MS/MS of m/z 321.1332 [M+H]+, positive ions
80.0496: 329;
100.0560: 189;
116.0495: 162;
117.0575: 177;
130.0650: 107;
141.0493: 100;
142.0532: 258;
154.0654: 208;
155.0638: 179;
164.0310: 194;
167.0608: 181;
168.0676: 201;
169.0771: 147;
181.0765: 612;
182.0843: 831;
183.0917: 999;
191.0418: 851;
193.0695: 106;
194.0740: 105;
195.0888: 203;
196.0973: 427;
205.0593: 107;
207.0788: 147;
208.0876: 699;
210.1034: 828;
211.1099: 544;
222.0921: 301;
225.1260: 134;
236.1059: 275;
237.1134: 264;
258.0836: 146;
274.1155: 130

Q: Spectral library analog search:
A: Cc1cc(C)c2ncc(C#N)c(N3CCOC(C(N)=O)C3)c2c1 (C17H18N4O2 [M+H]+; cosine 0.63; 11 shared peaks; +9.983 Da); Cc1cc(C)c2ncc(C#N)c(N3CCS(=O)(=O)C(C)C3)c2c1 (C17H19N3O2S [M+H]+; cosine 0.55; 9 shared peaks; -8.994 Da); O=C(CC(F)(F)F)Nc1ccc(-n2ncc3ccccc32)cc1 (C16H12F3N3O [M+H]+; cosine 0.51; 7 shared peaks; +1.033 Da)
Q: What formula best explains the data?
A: C16H15F3N4
Q: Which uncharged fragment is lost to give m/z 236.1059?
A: C2H4F3
Q: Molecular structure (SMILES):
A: Cc1cc(N(C)C)n2nc(C(F)(F)F)c(-c3ccccc3)c2n1
Q: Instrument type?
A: Bruker timsTOF Pro 2
Q: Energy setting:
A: 60 eV
Q: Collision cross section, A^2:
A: 171.4
